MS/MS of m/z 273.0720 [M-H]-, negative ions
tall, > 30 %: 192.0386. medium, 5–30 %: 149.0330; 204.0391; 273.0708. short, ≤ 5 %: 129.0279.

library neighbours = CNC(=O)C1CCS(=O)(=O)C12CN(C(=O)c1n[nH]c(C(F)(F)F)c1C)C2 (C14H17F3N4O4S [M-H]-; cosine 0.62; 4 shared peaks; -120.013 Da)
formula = C9H9F3N6O
fragments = 204.0391 C7H5F3N3O-, 192.0386 C6H5F3N3O-, 149.0330 C5H4F3N2-
smiles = Cc1c(C(F)(F)F)n[nH]c1C(=O)NCc1c[nH]nn1
instrument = Bruker timsTOF Pro 2
collision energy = 20 eV
ccs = 162.8
